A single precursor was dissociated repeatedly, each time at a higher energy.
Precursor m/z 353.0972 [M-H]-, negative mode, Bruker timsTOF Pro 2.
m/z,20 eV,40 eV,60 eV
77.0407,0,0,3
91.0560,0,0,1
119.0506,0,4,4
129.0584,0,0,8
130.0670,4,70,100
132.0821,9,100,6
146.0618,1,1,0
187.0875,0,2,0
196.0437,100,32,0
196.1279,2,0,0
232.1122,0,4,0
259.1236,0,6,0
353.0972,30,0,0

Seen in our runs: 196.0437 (C9H10NO2S-) tops the low-energy scan, 130.0670 (C9H8N-) tops the high-energy scan.
Peak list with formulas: 196.0437 C9H10NO2S-, 132.0821 C9H10N-, 130.0670 C9H8N-
Predicted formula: C19H18N2O3S
Resolved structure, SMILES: N(C)(C(=O)c1c(C)[nH]c2ccccc12)C1CS(=O)(=O)c2ccccc21
Record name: N-(1,1-dioxo-2,3-dihydro-1lambda6-benzothiophen-3-yl)-N,2-dimethyl-1H-indole-3-carboxamide
